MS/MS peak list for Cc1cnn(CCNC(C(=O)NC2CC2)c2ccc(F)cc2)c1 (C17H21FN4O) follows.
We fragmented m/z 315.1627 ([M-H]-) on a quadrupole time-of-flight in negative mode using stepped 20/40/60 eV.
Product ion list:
strong (>30%): 81.047 136.056 [C8H7FN-] 315.164 [C17H20FN4O-]
medium (5-30%): 95.031 [C6H4F-] 107.062 [C6H7N2-] 134.040 [C8H5FN-] 136.065
weak (<5%): 109.045 [C7H6F-]
